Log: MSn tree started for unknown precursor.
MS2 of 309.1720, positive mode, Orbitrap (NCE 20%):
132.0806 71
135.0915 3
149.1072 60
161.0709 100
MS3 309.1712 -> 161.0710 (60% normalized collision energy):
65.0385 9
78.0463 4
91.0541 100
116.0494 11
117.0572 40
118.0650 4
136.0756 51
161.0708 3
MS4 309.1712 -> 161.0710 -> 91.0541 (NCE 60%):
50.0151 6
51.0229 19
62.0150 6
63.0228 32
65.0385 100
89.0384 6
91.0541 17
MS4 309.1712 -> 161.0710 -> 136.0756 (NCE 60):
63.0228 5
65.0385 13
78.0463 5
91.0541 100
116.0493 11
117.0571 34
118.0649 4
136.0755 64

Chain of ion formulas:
C18H21N4O+ -(C9H12N2)-> C9H9N2O+
1. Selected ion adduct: [M+H]+
2. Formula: C18H20N4O
3. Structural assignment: O=C(Nc1ccc2c(n1)CCC2)NC(c1ccccn1)C1CC1
